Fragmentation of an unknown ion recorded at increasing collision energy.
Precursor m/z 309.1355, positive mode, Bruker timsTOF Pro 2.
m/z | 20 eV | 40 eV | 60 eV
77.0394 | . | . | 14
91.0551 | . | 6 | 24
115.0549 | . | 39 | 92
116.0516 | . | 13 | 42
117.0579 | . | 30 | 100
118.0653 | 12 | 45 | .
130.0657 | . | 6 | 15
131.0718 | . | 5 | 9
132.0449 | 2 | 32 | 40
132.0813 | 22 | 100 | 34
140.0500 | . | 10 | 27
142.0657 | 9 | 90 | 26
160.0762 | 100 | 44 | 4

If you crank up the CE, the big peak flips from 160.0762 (C10H10NO+) to 117.0579 (C8H7N+).
Question: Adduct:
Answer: [M+H]+
Question: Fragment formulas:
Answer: 160.0762 C10H10NO+, 142.0657 C10H8N+, 140.0500 C10H6N+, 132.0813 C9H10N+, 132.0449 C8H6NO+, 130.0657 C9H8N+, 118.0653 C8H8N+, 117.0579 C8H7N+
Question: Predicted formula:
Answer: C17H16N4O2
Question: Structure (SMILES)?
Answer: CC1Cc2ccccc2N1C(=O)c1cc(Cn2cccn2)on1
